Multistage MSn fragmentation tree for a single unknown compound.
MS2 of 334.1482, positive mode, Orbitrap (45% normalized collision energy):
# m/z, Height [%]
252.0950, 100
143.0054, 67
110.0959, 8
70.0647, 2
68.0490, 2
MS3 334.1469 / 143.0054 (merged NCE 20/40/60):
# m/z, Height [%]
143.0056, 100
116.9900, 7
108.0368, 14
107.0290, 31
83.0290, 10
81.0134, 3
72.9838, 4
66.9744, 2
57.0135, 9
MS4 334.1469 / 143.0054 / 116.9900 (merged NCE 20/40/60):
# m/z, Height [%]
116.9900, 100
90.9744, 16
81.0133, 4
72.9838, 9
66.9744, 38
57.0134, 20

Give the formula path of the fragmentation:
C18H22ClFN3+, minus C11H17N3 gives C7H5ClF+, minus C2H2 gives C5H3ClF+
1. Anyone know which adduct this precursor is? [M+H]+
2. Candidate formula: C18H21ClFN3
3. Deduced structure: C1(n2cc(C)cn2)CC2CCC(C1)N2Cc1c(F)cccc1Cl
